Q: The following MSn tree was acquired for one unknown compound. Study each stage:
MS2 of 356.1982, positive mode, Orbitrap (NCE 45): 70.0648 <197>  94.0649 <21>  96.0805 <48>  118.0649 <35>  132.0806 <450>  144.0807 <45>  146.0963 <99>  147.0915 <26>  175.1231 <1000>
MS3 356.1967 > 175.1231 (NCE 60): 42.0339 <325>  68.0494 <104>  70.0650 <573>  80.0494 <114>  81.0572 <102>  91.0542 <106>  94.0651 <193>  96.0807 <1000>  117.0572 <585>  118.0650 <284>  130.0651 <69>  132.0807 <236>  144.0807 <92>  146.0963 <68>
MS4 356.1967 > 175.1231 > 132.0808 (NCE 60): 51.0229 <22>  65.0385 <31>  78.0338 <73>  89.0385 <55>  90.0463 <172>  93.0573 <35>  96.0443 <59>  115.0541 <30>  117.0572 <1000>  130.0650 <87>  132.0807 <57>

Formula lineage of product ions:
C20H26N3O3+ -(C9H11NO3)-> C11H15N2+ -(C2H5N)-> C9H10N+
Adduct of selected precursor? [M+H]+
Anyone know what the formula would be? C20H25N3O3
Annotation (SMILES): COc1ccc(NC(=O)CN2CCC(c3ccccn3)CC2)cc1OC
